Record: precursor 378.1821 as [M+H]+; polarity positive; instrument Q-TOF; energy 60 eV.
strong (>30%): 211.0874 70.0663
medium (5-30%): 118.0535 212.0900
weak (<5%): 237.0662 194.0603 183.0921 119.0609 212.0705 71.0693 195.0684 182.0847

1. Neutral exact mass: 377.1739
2. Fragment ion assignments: 237.0662 C14H9N2O2+, 211.0874 C13H11N2O+, 194.0603 C13H8NO+, 118.0535 C7H6N2+, 70.0663 C4H8N+
3. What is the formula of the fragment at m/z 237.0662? C14H9N2O2+
4. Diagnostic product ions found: 70.0663 = pyrrolinium (proline/pyrrolidine immonium)
5. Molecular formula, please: C22H23N3O3
6. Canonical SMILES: CCCC(=O)N1CCCC1C(=O)Nc1ccc(-c2nc3ccccc3o2)cc1
